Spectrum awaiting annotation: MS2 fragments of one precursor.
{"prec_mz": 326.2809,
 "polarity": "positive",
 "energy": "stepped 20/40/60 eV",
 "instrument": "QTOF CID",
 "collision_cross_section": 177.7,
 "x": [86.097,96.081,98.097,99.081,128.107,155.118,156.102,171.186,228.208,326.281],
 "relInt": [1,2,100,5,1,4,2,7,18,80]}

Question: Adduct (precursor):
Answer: [M+H]+
Question: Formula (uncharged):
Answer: C18H35N3O2
Question: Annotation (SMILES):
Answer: CCN(CC)CC1CCN(C(=O)CNC(=O)CC(C)(C)C)CC1
